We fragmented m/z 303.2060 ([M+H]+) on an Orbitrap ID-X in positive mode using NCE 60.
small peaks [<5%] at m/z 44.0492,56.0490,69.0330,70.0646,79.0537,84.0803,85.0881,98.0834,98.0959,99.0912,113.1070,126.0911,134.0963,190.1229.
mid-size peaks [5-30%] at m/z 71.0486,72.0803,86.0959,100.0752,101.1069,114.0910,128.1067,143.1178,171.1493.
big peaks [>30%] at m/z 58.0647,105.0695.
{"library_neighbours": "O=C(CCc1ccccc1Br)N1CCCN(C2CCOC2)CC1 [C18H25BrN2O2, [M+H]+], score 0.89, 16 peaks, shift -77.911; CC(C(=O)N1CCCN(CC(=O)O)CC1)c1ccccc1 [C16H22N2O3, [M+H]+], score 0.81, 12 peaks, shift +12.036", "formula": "C18H26N2O2", "precursor_ion": "C18H27N2O2+", "rdbe": "7", "smiles": "N1(C(=O)Cc2cccc(C)c2)CCCN(C2CCOC2)CC1"}
